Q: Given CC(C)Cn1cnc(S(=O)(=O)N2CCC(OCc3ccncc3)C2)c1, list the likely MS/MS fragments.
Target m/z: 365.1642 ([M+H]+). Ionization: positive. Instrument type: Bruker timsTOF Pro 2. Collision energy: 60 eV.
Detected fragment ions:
strong (>30%): 187.0543 109.0535 108.0453 93.0580 92.0505
medium (5-30%): 130.9916 110.0610 80.0507
